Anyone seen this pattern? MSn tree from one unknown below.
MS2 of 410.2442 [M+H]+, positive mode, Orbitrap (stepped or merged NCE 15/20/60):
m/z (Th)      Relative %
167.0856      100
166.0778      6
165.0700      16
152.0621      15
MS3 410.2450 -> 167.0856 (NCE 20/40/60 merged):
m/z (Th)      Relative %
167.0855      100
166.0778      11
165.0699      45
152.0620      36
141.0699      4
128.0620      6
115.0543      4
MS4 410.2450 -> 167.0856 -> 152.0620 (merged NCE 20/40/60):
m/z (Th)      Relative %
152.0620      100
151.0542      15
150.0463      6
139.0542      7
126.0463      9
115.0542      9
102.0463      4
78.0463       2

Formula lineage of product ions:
C24H32N3O3+ -(C11H21N3O3)-> C13H11+ -(CH3)-> C12H8+
Question: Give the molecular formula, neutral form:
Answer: C24H31N3O3
Question: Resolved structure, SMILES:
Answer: CCC(C)C(NC(=O)N1CCN(C(c2ccccc2)c2ccccc2)CC1)C(=O)O
